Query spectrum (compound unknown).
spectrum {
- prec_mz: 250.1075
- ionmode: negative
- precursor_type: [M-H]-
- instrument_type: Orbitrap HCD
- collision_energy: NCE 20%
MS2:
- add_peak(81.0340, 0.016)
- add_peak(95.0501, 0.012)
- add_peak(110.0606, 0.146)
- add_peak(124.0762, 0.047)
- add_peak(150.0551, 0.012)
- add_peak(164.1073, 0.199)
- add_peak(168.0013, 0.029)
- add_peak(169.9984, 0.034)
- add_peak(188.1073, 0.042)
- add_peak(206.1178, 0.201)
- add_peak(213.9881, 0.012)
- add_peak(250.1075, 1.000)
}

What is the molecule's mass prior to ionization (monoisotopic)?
251.1158
Assignment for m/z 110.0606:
C6H8NO-
Mass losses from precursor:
CO2 (carbon dioxide) to 206.1178
Best-fit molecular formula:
C13H17NO4
Resolved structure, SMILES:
Cc1cc(C)c(C(=O)N2CCCCC2C(=O)O)o1
